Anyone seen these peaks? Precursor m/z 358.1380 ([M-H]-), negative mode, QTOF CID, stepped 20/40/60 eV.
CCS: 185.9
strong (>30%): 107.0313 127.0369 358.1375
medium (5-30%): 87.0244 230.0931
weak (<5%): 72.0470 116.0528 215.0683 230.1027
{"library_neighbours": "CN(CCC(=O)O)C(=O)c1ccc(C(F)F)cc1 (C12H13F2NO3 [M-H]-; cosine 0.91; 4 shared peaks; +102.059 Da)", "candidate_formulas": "C19H19F2N3O2 (+2.1 ppm), C14H17F4N7 (-8.0 ppm), C12H24F2N3O5P (+8.7 ppm); 71 CHNOPSFCl formulas within 10 ppm", "formula": "C19H19F2N3O2", "precursor_ion": "C19H18F2N3O2-", "fragments": "230.0931 C12H12N3O2-, 127.0369 C7H5F2-, 87.0244 C7H3-", "smiles": "Cc1cc(C(=O)NCC2CC(=O)N(C)C2c2ccncc2)c(F)cc1F", "name": "2,4-difluoro-5-methyl-N-{[(2R,3S)-1-methyl-5-oxo-2-(pyridin-4-yl)pyrrolidin-3-yl]methyl}benzamide"}
